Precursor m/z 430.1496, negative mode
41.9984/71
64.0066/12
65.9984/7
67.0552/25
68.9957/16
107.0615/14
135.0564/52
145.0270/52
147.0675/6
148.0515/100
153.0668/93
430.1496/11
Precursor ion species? [M-H]-. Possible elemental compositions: C21H20F3N5O2 (-0.1 ppm), C18H27ClFN5O2S (+2.5 ppm), C17H29Cl2F6N (-2.9 ppm); 84 CHNOPSFCl formulas within 5 ppm. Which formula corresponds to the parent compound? C21H20F3N5O2. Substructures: amide; benzene ring; pyrazole; pyrimidine; trifluoromethyl. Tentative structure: CC(C)c1cc(=O)nc(-n2nc(C3CC3)cc2NC(=O)c2ccccc2C(F)(F)F)[nH]1. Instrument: Orbitrap ID-X, MSn scans merged into one pseudo-MS2. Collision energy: merged NCE 20/40/45/60.
